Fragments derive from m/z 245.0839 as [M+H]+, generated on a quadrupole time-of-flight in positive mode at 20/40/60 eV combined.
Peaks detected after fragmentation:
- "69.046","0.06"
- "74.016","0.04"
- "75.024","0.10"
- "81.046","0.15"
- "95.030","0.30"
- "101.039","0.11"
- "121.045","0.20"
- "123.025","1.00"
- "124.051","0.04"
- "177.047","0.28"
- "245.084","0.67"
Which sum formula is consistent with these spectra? C12H9FN4O. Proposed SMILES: Fc1ccccc1-c1nnc(Cn2ccnc2)o1.
